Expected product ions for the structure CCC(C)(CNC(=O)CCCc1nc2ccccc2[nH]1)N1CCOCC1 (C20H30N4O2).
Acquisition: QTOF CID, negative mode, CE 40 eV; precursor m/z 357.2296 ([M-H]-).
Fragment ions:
strong (>30%): 131.062 [C8H7N2-] 143.062 [C9H7N2-] 185.072 [C11H9N2O-] 357.231 [C20H29N4O2-]
medium (5-30%): 130.052 [C8H6N2-]
weak (<5%): 270.158
Ion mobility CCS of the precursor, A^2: 190.7
